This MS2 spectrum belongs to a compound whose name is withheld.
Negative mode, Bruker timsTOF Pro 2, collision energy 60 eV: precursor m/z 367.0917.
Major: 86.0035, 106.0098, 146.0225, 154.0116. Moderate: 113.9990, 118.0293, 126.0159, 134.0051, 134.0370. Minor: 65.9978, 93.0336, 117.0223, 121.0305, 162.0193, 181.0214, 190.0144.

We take [M-H]-, so the intact neutral weighs 367.0917 + 1.0073 = 368.0990 Da.
10 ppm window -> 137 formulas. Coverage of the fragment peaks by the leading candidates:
C12H13FN8O5 -0.9 ppm, 100%
C14H16F4N2O5 -1.5 ppm, 100%
C17H15F3N2O4 +1.6 ppm, 100%
Tie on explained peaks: C17H15F3N2O4 vs C12H13FN8O5. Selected C17H15F3N2O4 at +1.6 ppm, RDBE 10.
Reading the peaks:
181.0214 C8H3F2N2O-, loss of C9H11FO3
146.0225 C6H3F3N-, loss of C11H11NO4
134.0370 C8H6O2-, loss of C9H8F3N2O2
134.0051 C7HFNO-, loss of C10H13F2NO3
126.0159 C6H2F2N-, loss of C11H12FNO4
118.0293 C7H4NO-, loss of C10H10F3NO3
117.0223 C7H3NO-, loss of C10H11F3NO3
106.0098 C6HFN-, loss of C11H13F2NO4
Product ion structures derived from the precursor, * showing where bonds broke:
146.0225 *Nc1ccc(F)c(F)c1F
Taken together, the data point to 2-[(2,5-dimethoxyphenyl)formamido]-N-(2,3,4-trifluorophenyl)acetamide (C17H15F3N2O4; COc1ccc(OC)c(C(=O)NCC(=O)Nc2ccc(F)c(F)c2F)c1).
